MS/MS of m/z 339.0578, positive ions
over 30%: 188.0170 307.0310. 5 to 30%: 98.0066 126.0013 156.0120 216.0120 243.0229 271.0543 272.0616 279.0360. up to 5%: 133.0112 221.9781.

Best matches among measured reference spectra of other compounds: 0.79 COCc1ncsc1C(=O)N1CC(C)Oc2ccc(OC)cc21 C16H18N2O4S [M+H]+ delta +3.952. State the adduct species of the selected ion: [M+H]+. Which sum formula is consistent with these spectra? C15H15ClN2O3S. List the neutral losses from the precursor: CH4O (methanol) to 307.0310. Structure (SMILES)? c1(Cl)cccc2c1OC(C)CN2C(=O)c1scnc1COC. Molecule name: 8-chloro-4-[4-(methoxymethyl)-1,3-thiazole-5-carbonyl]-2-methyl-3,4-dihydro-2H-1,4-benzoxazine. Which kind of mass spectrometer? Bruker timsTOF Pro 2. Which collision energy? 20/40/60 eV combined.
